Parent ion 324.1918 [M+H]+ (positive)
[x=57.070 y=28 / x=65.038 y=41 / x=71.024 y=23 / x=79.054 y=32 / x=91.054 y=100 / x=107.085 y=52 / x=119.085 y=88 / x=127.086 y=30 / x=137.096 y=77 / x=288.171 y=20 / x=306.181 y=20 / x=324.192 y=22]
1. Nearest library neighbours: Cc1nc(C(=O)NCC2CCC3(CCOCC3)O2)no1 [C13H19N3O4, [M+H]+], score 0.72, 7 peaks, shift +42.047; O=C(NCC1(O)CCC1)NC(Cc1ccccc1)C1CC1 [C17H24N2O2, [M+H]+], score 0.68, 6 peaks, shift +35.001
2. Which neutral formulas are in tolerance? C16H25N3O4 (+0.1 ppm), C17H26FN3S (+4.3 ppm), C19H24F3N (-4.8 ppm); 12 CHNOPSFCl formulas within 5 ppm
3. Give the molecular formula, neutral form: C16H25N3O4
4. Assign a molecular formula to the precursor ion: C16H26N3O4+
5. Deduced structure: C12(CCOCC1)CCC(CNC(=O)c1nnc(C(C)(C)C)o1)O2
6. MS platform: Orbitrap ID-X, MSn scans merged into one pseudo-MS2
7. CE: NCE 20/30/40/60 merged
